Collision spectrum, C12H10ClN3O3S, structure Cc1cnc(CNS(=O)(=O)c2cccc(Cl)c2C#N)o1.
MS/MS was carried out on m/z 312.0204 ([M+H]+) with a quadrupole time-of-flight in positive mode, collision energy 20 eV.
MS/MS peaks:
96.045	100 = C5H6NO+
216.984	6 = C7H6ClN2O2S+
312.021	14 = C12H11ClN3O3S+
